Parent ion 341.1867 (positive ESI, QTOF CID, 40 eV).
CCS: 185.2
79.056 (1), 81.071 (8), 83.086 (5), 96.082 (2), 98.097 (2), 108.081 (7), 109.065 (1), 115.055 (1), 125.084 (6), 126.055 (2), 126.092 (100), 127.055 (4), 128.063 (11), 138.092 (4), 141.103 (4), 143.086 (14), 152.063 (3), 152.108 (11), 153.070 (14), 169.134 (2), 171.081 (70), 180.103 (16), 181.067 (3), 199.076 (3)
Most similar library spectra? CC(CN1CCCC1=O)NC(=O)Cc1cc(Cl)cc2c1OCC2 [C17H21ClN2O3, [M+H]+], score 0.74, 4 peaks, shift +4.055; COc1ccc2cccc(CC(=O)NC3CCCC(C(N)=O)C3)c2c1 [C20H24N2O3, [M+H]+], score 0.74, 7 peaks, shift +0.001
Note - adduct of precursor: [M+H]+
Theoretical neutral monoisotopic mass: 340.1787
Which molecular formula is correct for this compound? C20H24N2O3
Compute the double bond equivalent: 10
Report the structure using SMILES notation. C1CCC(C(N)=O)CC1NC(=O)C(C)Oc1cccc2ccccc12
